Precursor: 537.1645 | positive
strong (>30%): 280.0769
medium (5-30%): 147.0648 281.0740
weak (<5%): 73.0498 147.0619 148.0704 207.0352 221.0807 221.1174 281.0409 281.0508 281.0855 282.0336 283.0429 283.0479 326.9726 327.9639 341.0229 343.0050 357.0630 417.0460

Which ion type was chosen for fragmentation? [2M+Na]+
What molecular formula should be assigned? C12H13F2NO3
What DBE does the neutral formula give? 6
Write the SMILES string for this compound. C(C(=O)OC)C(C)NC(=O)c1c(F)cccc1F
Name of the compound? methyl 3-[(2,6-difluorophenyl)formamido]butanoate
Instrument: Bruker timsTOF Pro 2
Which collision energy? 40 eV
CCS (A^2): 216.7
